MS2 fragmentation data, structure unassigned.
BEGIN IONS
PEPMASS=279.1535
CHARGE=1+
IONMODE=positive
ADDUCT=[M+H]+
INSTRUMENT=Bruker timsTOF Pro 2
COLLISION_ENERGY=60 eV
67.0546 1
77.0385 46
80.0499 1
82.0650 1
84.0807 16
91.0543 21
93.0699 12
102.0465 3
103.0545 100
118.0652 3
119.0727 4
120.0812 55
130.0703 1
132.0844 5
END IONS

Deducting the [M+H]+ adduct from the precursor gives 279.1535 - 1.0073 = 278.1462 Da.
We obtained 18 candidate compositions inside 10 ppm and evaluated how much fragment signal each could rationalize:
C20H19F -3.1 ppm, 68%
C15H22N2OS +3.4 ppm, 100%
C17H20F2O -7.2 ppm, 68%
C17H23ClO +8.9 ppm, 68%
C16H23O2P +9.6 ppm, 68%
C20H19F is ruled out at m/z 120.0812, a fragment that C15H22N2OS explains as C8H10N+.
Taking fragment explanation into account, C15H22N2OS ranks highest (+3.4 ppm; RDBE 6).
Identify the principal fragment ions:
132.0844 C6H14NS+, loss of C9H9NO
120.0812 C8H10N+, loss of C7H13NOS; phenylalanine immonium
119.0727 C8H9N+, loss of C7H14NOS
118.0652 C8H8N+, loss of C7H15NOS
103.0545 C8H7+, loss of C7H16N2OS
93.0699 C7H9+, loss of C8H14N2OS
91.0543 C7H7+, loss of C8H16N2OS; benzyl/tropylium
84.0807 C5H10N+, loss of C10H13NOS
77.0385 C6H5+, loss of C9H18N2OS; phenyl
Product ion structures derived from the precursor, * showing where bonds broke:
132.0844 *N1CCC(CSC)C1
120.0812 *C(N)Cc1ccccc1
119.0727 *C(N)Cc1ccccc1
118.0652 *C(N)Cc1ccccc1
We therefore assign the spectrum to CSCC1CCN(C(=O)C(N)Cc2ccccc2)C1, a compound of formula C15H22N2OS.
